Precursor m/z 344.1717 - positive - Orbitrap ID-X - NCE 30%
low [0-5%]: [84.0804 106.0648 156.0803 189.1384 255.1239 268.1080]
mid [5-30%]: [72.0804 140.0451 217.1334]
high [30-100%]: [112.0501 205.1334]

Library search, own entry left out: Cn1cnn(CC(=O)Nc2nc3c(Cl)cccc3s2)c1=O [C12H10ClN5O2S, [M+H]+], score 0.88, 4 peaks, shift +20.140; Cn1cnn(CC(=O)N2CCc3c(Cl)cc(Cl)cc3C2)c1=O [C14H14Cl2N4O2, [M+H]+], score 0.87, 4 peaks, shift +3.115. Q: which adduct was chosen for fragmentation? [M+H]+. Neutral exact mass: 343.1644. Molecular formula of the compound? C17H21N5O3. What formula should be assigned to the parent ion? C17H22N5O3+. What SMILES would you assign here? CCN(C(=O)Cn1ncn(C)c1=O)C1CCN(c2ccccc2)C1=O.
